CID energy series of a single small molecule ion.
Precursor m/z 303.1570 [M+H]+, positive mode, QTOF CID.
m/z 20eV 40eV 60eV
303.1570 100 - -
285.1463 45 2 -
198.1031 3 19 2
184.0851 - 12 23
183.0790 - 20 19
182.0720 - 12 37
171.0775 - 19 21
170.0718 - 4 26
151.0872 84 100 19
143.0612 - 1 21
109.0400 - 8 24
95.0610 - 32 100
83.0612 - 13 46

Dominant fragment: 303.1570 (C14H19N6O2+) at low energy, 95.0610 (C5H7N2+) at high energy.
Question: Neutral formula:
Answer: C14H18N6O2
Question: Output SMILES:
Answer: CNC(=O)c1ccc(NC2CCOC2c2ccnn2C)nn1
